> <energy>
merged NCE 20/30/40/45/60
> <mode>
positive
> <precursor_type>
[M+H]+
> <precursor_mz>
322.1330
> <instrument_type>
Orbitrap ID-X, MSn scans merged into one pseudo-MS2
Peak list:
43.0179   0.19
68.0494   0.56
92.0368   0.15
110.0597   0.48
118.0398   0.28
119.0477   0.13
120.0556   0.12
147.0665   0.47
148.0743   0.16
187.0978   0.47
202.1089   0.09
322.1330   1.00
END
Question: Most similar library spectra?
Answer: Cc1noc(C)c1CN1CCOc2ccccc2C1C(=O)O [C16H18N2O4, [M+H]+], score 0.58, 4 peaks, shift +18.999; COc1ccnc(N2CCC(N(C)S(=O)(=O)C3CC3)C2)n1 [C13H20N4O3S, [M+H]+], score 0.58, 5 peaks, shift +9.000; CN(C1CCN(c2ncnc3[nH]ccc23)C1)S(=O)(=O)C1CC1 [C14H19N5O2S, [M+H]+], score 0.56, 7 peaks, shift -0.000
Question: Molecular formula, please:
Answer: C14H19N5O2S
Question: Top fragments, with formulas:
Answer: 110.0597 C6H8NO+, 92.0368 C5H4N2+, 68.0494 C4H6N+
Question: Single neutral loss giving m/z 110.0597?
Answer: C8H12N4OS
Question: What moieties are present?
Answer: amide, tertiary amine, piperazine
Question: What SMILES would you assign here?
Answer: Cc1nnsc1C(=O)N1CCN(Cc2c(C)noc2C)CC1
